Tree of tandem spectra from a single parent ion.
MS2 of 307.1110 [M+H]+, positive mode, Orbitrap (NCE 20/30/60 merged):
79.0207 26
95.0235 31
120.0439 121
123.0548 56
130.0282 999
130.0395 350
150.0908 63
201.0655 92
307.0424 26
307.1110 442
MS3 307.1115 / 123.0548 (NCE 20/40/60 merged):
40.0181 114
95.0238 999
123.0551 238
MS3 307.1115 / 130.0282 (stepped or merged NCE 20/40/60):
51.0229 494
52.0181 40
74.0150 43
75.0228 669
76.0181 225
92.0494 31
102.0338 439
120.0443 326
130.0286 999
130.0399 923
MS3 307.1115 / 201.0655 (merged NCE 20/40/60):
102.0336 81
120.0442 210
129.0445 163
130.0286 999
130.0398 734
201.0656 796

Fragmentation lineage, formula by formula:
C15H19N2O3S+, minus C7H15NO2S gives C8H4NO+
formula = C15H18N2O3S
smiles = CC(C)CS(=O)(=O)C1CN(C(=O)c2ccc(C#N)cc2)C1
